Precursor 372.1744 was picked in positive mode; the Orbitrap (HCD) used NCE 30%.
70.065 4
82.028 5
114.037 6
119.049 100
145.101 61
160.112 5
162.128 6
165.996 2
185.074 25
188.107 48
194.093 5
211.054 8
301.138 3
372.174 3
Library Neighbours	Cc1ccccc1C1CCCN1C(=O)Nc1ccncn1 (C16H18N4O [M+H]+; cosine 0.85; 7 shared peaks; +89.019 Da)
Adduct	[M+H]+
Neutral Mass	371.1667
Formula	C20H25N3O2S
Fragments	211.054 C9H11N2O2S+, 188.107 C12H14NO+, 185.074 C8H13N2OS+, 145.101 C11H13+, 114.037 C5H8NS+
Groups	amide, urea, benzene ring, pyrrolidine, thiophene
Smiles	CCNC(=O)c1cc(NC(=O)N2CCCC2c2cccc(C)c2)c(C)s1
